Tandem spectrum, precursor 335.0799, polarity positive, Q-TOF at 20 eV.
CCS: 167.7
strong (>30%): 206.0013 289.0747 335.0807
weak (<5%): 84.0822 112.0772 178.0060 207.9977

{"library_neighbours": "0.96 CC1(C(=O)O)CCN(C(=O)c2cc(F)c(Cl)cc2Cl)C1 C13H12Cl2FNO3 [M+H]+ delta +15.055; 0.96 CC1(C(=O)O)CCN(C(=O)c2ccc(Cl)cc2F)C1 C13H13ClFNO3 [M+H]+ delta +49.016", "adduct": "[M+H]+", "formula": "C16H15ClN2O4", "fragments": "289.0747 C15H14ClN2O2+; 206.0013 C10H5ClNO2+", "smiles": "CC1(C(=O)O)CCN(C(=O)c2ncoc2-c2ccccc2Cl)C1", "name": "1-[5-(2-chlorophenyl)-1,3-oxazole-4-carbonyl]-3-methylpyrrolidine-3-carboxylic acid"}
